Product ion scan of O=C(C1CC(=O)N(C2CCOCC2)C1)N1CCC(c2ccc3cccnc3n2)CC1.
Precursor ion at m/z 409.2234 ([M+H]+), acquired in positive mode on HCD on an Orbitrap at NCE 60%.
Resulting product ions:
mass             Intensity [%]    annotation
70.065           54               C4H8N+
114.091          14               C6H12NO+
197.107          100              C13H13N2+
212.118          8                C13H14N3+
214.134          22               C13H16N3+
268.144          56               C16H18N3O+
296.139          78               C17H18N3O2+
308.139          8                C18H18N3O2+
